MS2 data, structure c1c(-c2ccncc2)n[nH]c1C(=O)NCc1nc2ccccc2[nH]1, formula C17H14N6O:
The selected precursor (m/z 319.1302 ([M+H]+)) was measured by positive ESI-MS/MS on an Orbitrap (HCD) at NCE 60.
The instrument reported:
# mz	Intensity	Ion
104.049	8
116.049	7	C8H6N+
131.060	100	C8H7N2+
172.051	2	C9H6N3O+
190.061	14
